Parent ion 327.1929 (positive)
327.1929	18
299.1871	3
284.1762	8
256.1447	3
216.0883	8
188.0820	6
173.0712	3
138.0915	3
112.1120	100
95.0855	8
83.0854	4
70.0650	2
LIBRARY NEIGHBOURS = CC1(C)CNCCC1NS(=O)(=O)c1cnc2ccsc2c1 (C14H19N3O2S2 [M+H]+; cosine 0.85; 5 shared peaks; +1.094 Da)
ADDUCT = [M+H]+
CANDIDATE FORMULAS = C17H22N6O (+0.4 ppm), C19H25F3O (-0.4 ppm), C14H31O6P (-0.6 ppm), C16H26N2O5 (+4.5 ppm), C15H27N4O2P (-4.7 ppm); 17 CHNOPSFCl formulas within 5 ppm
FORMULA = C17H22N6O
DIAGNOSTIC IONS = 70.0650 = pyrrolinium (proline/pyrrolidine immonium)
SMILES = C1(C2CC2)CCN(C(=O)Nc2cccc(-c3nnnn3CC)c2)C1
INSTRUMENT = Orbitrap ID-X
COLLISION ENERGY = NCE 20
